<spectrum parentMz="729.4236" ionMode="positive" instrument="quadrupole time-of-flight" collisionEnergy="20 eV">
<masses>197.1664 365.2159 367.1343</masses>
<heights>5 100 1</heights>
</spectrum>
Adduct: [2M+H]+
Exact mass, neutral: 364.2086
Anyone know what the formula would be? C16H27F3N4O2
Peak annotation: 365.2159 C16H28F3N4O2+, 197.1664 C11H21N2O+
Structure, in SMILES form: CC(=O)N1CCN(C(=O)NC(CCN)C(F)(F)F)CC12CCCCC2
